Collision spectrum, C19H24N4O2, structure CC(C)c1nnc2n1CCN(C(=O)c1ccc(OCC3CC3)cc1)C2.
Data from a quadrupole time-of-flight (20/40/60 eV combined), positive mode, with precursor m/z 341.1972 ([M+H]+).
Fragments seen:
dominant (over 30%): 121.029 [C7H5O2+] / 341.198 [C19H25N4O2+]
intermediate (5 to 30%): 93.034 [C6H5O+] / 165.114 [C8H13N4+] / 175.076 [C11H11O2+] / 287.150 [C15H19N4O2+]
minor (up to 5%): 65.039 [C5H5+] / 124.088 [C6H10N3+] / 167.130 [C8H15N4+]
Collision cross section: 193.9
